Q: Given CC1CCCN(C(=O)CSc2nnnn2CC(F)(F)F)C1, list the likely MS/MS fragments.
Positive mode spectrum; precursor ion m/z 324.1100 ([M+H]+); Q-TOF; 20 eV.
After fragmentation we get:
- DOMINANT: 172.080 [C8H14NOS+]
- INTERMEDIATE: 130.069 [C6H12NS+], 174.076
- MINOR: 324.110 [C11H17F3N5OS+], 126.092 [C7H12NO+], 98.096 [C6H12N+]
Ion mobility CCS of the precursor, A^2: 167.4
